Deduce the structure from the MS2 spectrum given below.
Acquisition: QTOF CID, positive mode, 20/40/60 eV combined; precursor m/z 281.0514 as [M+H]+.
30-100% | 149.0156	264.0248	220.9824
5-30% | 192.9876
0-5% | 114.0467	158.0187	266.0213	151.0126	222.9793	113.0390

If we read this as [M+H]+, the neutral should be 281.0514 - 1.0073 = 280.0441 Da.
53 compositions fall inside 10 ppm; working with C13H13ClN2OS (+1.5 ppm; RDBE 8).
How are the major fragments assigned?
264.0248 C13H11ClNOS+, loss of ammonia (H3N)
220.9824 C11H6ClOS+, loss of C2H8N2
192.9876 C10H6ClS+, loss of C3H8N2O
Structure: NCCNC(=O)c1ccc(-c2ccc(Cl)cc2)s1 (C13H13ClN2OS).
